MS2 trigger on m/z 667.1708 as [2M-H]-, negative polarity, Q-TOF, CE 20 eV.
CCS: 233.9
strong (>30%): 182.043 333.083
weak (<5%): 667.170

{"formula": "C12H13F3N4O4", "smiles": "COc1nccc(NC(=O)N2CC(C(=O)O)C(C(F)(F)F)C2)n1"}
